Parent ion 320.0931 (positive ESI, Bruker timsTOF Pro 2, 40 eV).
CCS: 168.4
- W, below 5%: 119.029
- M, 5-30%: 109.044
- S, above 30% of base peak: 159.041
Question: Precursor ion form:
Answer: [M+H-H2O]+
Question: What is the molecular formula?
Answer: C14H18F3NO3S
Question: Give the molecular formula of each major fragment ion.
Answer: 159.041 C8H6F3+; 119.029 C8H4F+; 109.044 C7H6F+
Question: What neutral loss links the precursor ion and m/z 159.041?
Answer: C6H11NO2S
Question: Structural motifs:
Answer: alcohol, sulfonamide, benzene ring, trifluoromethyl
Question: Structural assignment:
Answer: O=S(=O)(Cc1cccc(C(F)(F)F)c1)NC1CCCCC1O
